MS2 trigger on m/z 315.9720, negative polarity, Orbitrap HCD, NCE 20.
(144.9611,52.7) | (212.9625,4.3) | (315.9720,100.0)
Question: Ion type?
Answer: [M-H]-
Question: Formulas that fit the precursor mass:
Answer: C11H9Cl2N3O2S (+0.1 ppm), C12H6F3NO2S2 (+0.2 ppm), C14H4FNO5S (-0.5 ppm), C14H2ClF2N3O2 (-3.4 ppm); 29 CHNOPSFCl formulas within 5 ppm
Question: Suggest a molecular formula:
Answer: C11H9Cl2N3O2S
Question: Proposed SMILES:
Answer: COCc1nnc(NC(=O)c2c(Cl)cccc2Cl)s1
